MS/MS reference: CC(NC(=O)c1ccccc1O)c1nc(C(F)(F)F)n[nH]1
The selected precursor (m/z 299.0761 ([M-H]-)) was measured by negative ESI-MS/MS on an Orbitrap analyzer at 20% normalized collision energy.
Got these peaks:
134.028:12
136.041:24 (C7H6NO2-)
162.029:74 (C5H3F3N3-)
179.056:15 (C5H6F3N4-)
205.035:2 (C6H4F3N4O-)
299.078:100
